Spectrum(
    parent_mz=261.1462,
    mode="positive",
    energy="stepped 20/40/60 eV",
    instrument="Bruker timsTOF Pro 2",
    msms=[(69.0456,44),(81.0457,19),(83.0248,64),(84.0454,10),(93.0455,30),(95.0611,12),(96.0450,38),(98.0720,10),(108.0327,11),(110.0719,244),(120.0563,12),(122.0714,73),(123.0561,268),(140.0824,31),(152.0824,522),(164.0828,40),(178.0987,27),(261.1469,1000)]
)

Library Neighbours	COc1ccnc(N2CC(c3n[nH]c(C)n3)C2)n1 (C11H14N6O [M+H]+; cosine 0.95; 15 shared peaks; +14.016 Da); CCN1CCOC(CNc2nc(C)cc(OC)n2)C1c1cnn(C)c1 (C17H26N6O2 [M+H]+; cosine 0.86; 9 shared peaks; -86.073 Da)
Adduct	[M+H]+
Neutral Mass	260.1386
Formula	C12H16N6O
Name	4-methoxy-6-methyl-2-[3-(5-methyl-1H-1,2,4-triazol-3-yl)azetidin-1-yl]pyrimidine
Smiles	COc1cc(C)nc(N2CC(c3n[nH]c(C)n3)C2)n1
